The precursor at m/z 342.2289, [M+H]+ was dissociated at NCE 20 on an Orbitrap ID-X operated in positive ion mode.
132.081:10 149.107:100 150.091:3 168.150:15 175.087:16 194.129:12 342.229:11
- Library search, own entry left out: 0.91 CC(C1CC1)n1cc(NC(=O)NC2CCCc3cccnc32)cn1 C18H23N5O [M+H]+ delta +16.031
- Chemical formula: C19H27N5O
- Annotation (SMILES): CCc1c(NC(=O)NC2CCCc3cccnc32)cnn1CC(C)C
